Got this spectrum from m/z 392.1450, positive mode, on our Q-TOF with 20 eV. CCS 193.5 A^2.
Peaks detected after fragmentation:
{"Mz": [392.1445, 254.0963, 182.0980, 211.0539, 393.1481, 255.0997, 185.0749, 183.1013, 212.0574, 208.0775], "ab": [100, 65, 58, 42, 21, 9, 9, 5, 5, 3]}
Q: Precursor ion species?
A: [M+H]+
Q: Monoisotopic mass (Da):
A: 391.1366
Q: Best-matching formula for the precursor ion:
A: C19H23FN3O3S+
Q: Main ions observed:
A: 208.0775 C11H11FNO2+; 182.0980 C10H13FNO+
Q: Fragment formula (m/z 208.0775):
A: C11H11FNO2+
Q: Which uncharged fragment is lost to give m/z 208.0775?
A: C8H12N2OS
Q: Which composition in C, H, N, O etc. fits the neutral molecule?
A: C19H22FN3O3S
Q: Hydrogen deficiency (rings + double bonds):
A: 10
Q: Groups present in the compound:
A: urea; benzene ring; morpholine; thiazole; aryl fluoride
Q: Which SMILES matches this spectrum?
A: O=C(Nc1ncc(C2CCOCC2)s1)N1CCOCC1c1ccc(F)cc1
Q: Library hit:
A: 3-(4-fluorophenyl)-N-[5-(oxan-4-yl)-1,3-thiazol-2-yl]morpholine-4-carboxamide
